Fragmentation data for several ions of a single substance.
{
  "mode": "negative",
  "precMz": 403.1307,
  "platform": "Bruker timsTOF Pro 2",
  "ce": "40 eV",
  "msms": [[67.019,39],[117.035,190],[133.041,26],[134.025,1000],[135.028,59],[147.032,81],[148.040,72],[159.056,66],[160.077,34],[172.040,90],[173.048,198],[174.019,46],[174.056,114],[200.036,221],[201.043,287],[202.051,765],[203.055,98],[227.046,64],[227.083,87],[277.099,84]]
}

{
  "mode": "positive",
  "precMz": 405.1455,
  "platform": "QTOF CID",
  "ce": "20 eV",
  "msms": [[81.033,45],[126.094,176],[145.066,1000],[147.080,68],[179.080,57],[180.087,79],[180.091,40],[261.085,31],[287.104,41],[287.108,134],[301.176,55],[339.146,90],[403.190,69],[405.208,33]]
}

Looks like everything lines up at 404.1380 from 403.1307 as [M-H]-; 404.1382 from 405.1455 as [M+H]+ neutral.
- Neutral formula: C23H20N2O5
- Assign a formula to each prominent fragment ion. from the [M+H]+ precursor, 287.104 C15H15N2O4+; 147.080 C10H11O+; 145.066 C10H9O+
- Canonical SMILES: CC(NC(=O)COc1cccc(NC(=O)c2ccco2)c1)c1cc2ccccc2o1
